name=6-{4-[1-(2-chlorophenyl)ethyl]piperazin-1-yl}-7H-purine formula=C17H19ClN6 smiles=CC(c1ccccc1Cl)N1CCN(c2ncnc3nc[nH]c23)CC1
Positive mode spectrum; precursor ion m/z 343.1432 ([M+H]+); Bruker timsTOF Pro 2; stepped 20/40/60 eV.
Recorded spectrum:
77.0391 18
103.0547 66
135.0672 6
136.0625 6
139.0313 100
162.0778 61
205.1202 73
343.1438 45
